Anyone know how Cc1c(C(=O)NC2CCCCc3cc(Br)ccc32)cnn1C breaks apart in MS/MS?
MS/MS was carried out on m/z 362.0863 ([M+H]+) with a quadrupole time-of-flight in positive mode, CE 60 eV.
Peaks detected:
S (30-100%): [129.070]
M (5-30%): [123.056,128.063,143.086,144.094]
W (0-5%): [97.077,127.055]
CCS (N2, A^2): 179.8
